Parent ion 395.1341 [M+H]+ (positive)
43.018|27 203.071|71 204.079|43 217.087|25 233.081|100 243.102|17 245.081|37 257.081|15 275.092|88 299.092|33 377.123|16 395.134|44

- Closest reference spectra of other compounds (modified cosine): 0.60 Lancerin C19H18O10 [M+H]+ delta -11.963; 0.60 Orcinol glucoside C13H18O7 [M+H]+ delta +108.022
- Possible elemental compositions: C15H24ClF5N2S (-0.2 ppm), C19H22O9 (+1.1 ppm), C14H25F3O7S (-1.2 ppm); 82 CHNOPSFCl formulas within 5 ppm
- Neutral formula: C19H22O9
- Neutral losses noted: C6H10O5 (an anhydrohexose) to 233.081
- Which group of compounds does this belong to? Organic oxygen compounds > Organooxygen compounds > Carbohydrates and carbohydrate conjugates
- Biosynthetic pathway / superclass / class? Polyketides; Chromanes
- Library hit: Aloeresin B
- Candidate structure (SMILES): c1(C2OC(CO)C(O)C(O)C2O)c(O)cc(C)c2c(=O)cc(CC(C)=O)oc12
- MS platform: Orbitrap ID-X
- Which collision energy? NCE 20/30/60 merged
